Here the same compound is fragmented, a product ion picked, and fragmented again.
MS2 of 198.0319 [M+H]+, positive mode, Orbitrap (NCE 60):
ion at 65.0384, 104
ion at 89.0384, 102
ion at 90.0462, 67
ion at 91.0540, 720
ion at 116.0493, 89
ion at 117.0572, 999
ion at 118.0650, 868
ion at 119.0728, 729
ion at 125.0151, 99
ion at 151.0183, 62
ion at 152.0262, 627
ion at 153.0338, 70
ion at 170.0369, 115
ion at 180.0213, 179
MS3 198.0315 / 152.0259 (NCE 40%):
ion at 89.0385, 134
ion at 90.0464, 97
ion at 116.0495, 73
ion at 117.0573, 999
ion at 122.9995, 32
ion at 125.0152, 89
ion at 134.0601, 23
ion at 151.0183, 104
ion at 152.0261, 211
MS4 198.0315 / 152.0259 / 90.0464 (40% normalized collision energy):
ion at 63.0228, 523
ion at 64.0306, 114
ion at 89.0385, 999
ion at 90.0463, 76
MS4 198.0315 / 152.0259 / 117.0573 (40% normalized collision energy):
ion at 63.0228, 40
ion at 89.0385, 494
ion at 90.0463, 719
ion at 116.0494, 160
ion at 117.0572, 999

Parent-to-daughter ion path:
C9H9ClNO2+, minus CH2O2 gives C8H7ClN+, minus CHClN gives C7H6+
C9H9ClNO2+, minus CH2O2 gives C8H7ClN+, minus Cl gives C8H7N+
1. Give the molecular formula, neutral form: C9H8ClNO2
2. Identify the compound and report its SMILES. O=C(O)c1cc2c(cc1Cl)NCC2
